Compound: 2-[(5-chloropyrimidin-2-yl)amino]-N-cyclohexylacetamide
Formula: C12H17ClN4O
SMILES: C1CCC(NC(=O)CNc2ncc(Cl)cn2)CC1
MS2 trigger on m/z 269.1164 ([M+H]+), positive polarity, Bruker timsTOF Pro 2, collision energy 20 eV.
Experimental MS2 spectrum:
142.017 : 100 [C5H5ClN3+]; 170.012 : 90 [C6H5ClN3O+]; 100.113 : 9 [C6H14N+]; 269.117 : 6 [C12H18ClN4O+]
